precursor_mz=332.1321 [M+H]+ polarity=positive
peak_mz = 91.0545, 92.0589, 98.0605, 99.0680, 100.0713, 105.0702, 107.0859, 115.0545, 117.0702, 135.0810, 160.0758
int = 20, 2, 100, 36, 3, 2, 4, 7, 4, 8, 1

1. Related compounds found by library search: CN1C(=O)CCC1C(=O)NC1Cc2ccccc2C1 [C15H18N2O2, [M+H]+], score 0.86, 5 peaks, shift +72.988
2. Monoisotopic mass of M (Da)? 331.1242
3. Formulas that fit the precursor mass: C18H21NO3S (+1.8 ppm), C8H22FN7O2S2 (-3.7 ppm), C13H22ClN5OS (+4.4 ppm), C14H25Cl2F2NO (-10.0 ppm); 57 CHNOPSFCl formulas within 10 ppm
4. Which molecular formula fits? C18H21NO3S
5. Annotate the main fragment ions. 135.0810 C9H11O+; 117.0702 C9H9+; 115.0545 C9H7+; 107.0859 C8H11+; 99.0680 C5H9NO+; 98.0605 C5H8NO+; 91.0545 C7H7+
6. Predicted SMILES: Cc1cccc(OC(C)C(=O)NCCS(=O)c2ccccc2)c1
7. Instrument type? Bruker timsTOF Pro 2
8. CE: 60 eV
9. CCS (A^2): 180.9
